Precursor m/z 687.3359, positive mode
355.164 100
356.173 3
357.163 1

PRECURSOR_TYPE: [2M+Na]+. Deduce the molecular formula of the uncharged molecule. C18H24N2O4. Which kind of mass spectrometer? Bruker timsTOF Pro 2. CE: 20 eV. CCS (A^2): 261.6.
